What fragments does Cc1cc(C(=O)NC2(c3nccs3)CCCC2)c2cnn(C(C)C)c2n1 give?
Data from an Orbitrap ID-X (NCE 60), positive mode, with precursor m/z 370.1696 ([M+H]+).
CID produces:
mz_values: [67.054, 86.006, 124.021, 152.053, 177.077, 215.130]
intensity_values: [26, 60, 9, 100, 16, 5]
